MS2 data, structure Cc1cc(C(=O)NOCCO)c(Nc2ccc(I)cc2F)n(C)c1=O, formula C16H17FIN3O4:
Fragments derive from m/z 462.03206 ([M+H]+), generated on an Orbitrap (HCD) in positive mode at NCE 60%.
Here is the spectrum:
229.07796 100 C13H10FN2O+
258.08035 98 C14H11FN2O2+
257.07306 51 C14H10FN2O2+
230.08522 38 C13H11FN2O+
273.09213 37
215.06210 34
243.05725 33
201.08255 15 C12H10FN2+
